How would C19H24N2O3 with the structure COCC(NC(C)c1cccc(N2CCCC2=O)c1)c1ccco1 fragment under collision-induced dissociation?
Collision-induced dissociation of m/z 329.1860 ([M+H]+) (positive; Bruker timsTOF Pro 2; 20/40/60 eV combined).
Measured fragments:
79.055 | 2 = C6H7+ / 95.050 | 11 = C6H7O+ / 97.065 | 4 = C6H9O+ / 118.065 | 2 = C8H8N+ / 120.081 | 3 = C8H10N+ / 125.060 | 29 = C7H9O2+ / 130.066 | 2 = C9H8N+ / 132.081 | 6 = C9H10N+ / 144.081 | 3 = C10H10N+ / 170.097 | 11 = C12H12N+ / 188.107 | 100 = C12H14NO+
CCS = 178.8
